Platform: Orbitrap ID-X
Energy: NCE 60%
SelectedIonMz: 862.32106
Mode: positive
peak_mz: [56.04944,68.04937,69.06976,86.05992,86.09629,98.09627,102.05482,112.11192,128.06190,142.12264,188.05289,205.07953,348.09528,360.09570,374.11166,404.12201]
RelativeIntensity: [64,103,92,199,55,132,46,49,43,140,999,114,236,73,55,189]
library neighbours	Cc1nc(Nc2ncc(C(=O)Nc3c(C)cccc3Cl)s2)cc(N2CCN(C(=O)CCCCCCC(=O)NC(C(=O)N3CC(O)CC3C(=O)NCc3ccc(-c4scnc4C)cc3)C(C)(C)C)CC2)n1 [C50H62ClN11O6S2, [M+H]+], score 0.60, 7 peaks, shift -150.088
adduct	[M+H]+
neutral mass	861.3132
formula	C43H46F3N7O7S
smiles	CC(C)(C)C(NC(=O)COCCOc1ccc(-c2cc(Nc3ccc(OC(F)(F)F)cc3)ncn2)cc1)C(=O)N1CC(O)CC1C(=O)NCc1ccc(-c2scnc2C)cc1
